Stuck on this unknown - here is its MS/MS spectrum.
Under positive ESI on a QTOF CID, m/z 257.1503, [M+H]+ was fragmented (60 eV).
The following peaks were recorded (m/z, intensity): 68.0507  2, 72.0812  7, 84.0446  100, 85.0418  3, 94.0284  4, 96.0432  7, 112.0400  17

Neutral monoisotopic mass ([M+H]+): 257.1503 - 1.0073 = 256.1430 Da
The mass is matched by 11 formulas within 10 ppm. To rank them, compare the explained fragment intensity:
C12H20N2O4 +2.8 ppm, 98%
C13H16N6 -2.4 ppm, 86%
C12H21ClN4 -9.6 ppm, 86%
m/z 112.0400 is explained by C12H20N2O4 as C5H6NO2+; no subformula of C13H16N6 matches it.
Taking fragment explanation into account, C12H20N2O4 ranks highest (+2.8 ppm; RDBE 4).
Given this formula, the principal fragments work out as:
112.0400 C5H6NO2+, loss of C7H15NO2
96.0432 C5H6NO+, loss of C7H15NO3
94.0284 C5H4NO+, loss of C7H17NO3
84.0446 C4H6NO+, loss of C8H15NO3
72.0812 C4H10N+, loss of C8H11NO4
On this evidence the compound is ethyl 2-{[5-oxo-1-(propan-2-yl)pyrrolidin-3-yl]formamido}acetate (C12H20N2O4), SMILES O=C1CC(C(=O)NCC(=O)OCC)CN1C(C)C.
